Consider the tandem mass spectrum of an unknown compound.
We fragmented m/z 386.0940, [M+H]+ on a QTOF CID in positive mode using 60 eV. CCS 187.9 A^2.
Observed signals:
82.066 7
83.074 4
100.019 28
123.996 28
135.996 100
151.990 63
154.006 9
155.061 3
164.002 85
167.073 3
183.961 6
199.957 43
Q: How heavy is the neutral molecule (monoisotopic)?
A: 385.0863
Q: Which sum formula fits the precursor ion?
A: C16H21ClN3O4S+
Q: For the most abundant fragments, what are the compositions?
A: 199.957 C7H3ClNO2S+, 183.961 C7H3ClNOS+, 135.996 C7H3ClN+, 100.019 C7H2N+, 82.066 C5H8N+
Q: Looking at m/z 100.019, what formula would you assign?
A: C7H2N+
Q: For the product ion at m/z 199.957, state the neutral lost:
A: C9H18N2O2
Q: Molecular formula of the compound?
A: C16H20ClN3O4S
Q: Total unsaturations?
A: 8
Q: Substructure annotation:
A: carboxylic acid, tertiary amine, nitrile, sulfonamide, benzene ring, piperidine, aryl chloride
Q: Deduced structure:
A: CCN(CC(=O)O)C1CCN(S(=O)(=O)c2ccc(Cl)cc2C#N)CC1
